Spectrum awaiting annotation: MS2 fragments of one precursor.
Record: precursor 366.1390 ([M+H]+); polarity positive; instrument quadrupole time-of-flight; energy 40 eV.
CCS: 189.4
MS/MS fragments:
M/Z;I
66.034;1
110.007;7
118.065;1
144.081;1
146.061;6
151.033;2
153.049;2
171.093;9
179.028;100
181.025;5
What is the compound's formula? C19H19N5OS
Resolved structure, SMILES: Cc1nn(C)c2sc(C(=O)NCc3ccccc3Cn3cccn3)cc12
